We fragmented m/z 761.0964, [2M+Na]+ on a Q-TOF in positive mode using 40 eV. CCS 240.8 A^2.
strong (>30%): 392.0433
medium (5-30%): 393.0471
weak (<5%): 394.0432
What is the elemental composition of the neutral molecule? C16H11N5O4S.
